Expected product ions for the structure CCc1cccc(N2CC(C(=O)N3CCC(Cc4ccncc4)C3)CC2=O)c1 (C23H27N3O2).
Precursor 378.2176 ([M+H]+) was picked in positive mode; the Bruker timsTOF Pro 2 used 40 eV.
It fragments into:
1) 106.0657, int 2 [C7H8N+]
2) 119.0735, int 2 [C8H9N+]
3) 134.0973, int 100 [C9H12N+]
4) 146.0971, int 8 [C10H12N+]
5) 163.1234, int 3 [C10H15N2+]
6) 217.1344, int 47 [C13H17N2O+]
7) 245.1294, int 67 [C14H17N2O2+]
